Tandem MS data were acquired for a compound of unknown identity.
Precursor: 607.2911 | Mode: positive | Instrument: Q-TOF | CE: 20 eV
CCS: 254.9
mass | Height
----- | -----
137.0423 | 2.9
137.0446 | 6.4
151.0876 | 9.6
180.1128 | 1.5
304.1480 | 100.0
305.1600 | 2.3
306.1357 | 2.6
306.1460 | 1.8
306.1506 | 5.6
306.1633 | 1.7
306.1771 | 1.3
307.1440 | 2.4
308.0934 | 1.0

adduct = [2M+H]+
precursor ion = C32H43N6O2S2+
fragments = 304.1480 C16H22N3OS+, 151.0876 C8H11N2O+
formula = C16H21N3OS
rdbe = 8
smiles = C(NC(=O)c1c(C)n[nH]c1C(C)C)c1ccc(SC)cc1
name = 3-methyl-N-{[4-(methylsulfanyl)phenyl]methyl}-5-(propan-2-yl)-1H-pyrazole-4-carboxamide
